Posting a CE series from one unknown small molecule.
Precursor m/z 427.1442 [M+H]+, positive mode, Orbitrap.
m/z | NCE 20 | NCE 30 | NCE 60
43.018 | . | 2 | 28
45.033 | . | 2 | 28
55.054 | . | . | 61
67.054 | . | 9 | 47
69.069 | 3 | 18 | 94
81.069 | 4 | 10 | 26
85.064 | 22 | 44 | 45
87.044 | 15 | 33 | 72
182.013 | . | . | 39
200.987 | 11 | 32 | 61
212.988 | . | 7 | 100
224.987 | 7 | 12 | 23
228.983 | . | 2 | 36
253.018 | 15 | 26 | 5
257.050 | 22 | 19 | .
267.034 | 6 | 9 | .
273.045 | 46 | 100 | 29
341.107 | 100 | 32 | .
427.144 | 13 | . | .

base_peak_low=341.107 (C18H23Cl2O2+); base_peak_high=212.988 (C10H7Cl2O+)
1. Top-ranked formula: C22H28Cl2O4
2. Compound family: Indanes / Indanones
3. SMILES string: CCCCC1(C2CCCC2)Cc2cc(OCCCC(=O)O)c(Cl)c(Cl)c2C1=O
4. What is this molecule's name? DCPIB
